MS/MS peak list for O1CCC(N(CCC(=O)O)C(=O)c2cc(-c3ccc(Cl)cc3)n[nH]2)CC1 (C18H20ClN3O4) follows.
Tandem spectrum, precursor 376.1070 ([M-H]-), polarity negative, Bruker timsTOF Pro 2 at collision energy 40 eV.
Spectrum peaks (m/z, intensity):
strong (>30%): 177.0226 [C9H6ClN2-] 304.0850 [C15H15ClN3O2-]
medium (5-30%): 135.9956
